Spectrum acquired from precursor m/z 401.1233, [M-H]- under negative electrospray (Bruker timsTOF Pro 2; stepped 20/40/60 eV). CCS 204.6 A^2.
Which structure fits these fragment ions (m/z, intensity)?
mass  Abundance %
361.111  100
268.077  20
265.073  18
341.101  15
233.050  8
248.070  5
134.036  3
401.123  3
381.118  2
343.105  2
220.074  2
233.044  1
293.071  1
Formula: C20H17F3N4O2
Smiles: Cc1ccc(C(=O)Nc2c(C(F)F)n[nH]c2C)cc1NC(=O)c1ccccc1F
